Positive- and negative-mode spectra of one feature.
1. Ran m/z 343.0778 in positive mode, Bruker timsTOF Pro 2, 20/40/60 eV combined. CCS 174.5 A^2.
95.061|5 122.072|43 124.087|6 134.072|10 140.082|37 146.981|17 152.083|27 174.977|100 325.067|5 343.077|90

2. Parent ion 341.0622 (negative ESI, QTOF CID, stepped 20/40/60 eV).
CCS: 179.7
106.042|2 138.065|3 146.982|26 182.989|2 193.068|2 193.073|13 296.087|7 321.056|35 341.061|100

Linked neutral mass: 342.0705 from 343.0778 as [M+H]+, 342.0695 from 341.0622 as [M-H]-
{"formula": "C14H13ClF2N4O2", "fragments": "from the [M+H]+ precursor, 325.067 C14H12ClF2N4O+, 174.977 C7H2ClF2O+, 146.981 C6H2ClF2+, 134.072 C7H8N3+, 124.087 C6H10N3+", "smiles": "O=C(NCC1CCOC1c1ncn[nH]1)c1ccc(F)c(Cl)c1F"}
